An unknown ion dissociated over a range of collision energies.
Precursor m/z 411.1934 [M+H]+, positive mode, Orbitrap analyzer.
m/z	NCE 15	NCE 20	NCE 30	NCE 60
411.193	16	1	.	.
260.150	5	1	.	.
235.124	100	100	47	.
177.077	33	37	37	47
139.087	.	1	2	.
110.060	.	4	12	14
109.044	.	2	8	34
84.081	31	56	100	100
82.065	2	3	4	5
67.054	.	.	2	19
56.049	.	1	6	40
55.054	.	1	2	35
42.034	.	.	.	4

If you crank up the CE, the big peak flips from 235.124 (C13H16FN2O+) to 84.081 (C5H10N+).
1. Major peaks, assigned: 235.124 C13H16FN2O+; 177.077 C8H9N4O+; 110.060 C6H8NO+; 109.044 C7H6F+; 84.081 C5H10N+; 67.054 C5H7+; 56.049 C3H6N+; 55.054 C4H7+
2. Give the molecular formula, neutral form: C21H23FN6O2
3. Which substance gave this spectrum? N-[(4-fluorophenyl)methyl]-4-{[5-(1-methyl-1H-pyrazol-4-yl)pyrimidin-2-yl]oxy}piperidine-1-carboxamide
4. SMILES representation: Cn1cc(-c2cnc(OC3CCN(C(=O)NCc4ccc(F)cc4)CC3)nc2)cn1
